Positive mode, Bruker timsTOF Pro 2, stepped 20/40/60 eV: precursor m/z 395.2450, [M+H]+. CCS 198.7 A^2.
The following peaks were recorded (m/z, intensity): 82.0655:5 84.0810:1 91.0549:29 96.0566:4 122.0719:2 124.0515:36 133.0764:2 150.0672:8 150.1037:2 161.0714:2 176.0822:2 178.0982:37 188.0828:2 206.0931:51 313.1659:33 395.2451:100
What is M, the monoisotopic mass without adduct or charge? 394.2369
Formula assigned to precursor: C23H31N4O2+
Assign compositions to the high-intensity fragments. 206.0931 C10H12N3O2+; 178.0982 C9H12N3O+; 124.0515 C5H6N3O+
Calculated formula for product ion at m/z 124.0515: C5H6N3O+
Which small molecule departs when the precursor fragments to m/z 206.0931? C13H19N
Motif-indicating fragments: 91.0549 = benzyl/tropylium
Which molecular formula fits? C23H30N4O2
Note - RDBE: 11
Detected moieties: amide, aniline nitrogen, benzene ring, piperidine
SMILES: O=C(NCc1ccccc1)C1CCN(c2cncc(OCC3CCCC3)n2)CC1
